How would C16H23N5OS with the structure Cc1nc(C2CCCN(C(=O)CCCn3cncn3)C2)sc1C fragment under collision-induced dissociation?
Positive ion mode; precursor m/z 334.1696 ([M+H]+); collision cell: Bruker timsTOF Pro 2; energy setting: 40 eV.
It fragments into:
70.065 2
126.038 5
138.092 28
152.108 4
165.061 3
168.084 3
180.085 20
197.112 3
223.090 12
265.138 100
267.137 7
Collision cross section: 168.2
